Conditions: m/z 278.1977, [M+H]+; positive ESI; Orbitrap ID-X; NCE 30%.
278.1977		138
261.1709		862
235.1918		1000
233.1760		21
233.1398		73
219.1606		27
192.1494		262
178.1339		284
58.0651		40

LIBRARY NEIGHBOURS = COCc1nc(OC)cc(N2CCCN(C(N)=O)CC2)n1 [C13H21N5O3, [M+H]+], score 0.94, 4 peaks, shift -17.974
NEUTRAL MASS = 277.1903
CANDIDATE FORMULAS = C14H23N5O (+0.6 ppm), C14H31NS2 (+2.3 ppm), C11H24FN5O2 (-3.5 ppm)
FORMULA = C14H23N5O
NEUTRAL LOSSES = H3N (ammonia) to 261.1709; CHNO (isocyanic acid) to 235.1918
SMILES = CC(C)(C)c1ccnc(N2CCCN(C(N)=O)CC2)n1
